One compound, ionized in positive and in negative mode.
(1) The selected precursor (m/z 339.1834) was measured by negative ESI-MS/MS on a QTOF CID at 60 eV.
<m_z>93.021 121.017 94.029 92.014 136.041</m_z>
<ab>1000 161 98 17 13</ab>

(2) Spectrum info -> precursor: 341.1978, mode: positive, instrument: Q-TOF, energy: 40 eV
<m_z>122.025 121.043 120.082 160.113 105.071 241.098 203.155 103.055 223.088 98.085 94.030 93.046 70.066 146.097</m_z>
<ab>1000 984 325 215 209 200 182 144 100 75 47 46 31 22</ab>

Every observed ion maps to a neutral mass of 340.1907 from 339.1834 as [M-H]-, 340.1905 from 341.1978 as [M+H]+.
FORMULA	C19H24N4O2
FRAGMENTS	from the [M+H]+ precursor, 241.098 C14H13N2O2+; 160.113 C11H14N+; 122.025 C6H4NO2+; 120.082 C8H10N+; 105.071 C8H9+
NAME	2-hydroxy-N-[2-(4-methylpiperazin-1-yl)-1-phenylethyl]pyridine-3-carboxamide
SMILES	CN1CCN(CC(NC(=O)c2cccnc2O)c2ccccc2)CC1
